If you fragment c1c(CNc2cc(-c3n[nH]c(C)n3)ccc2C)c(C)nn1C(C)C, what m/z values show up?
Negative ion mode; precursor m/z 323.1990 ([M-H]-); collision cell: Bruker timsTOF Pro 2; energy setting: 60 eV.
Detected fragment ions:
131.061 162
158.070 88 C9H8N3-
159.080 69 C9H9N3-
185.082 999 C10H9N4-
186.093 628
CCS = 204.6
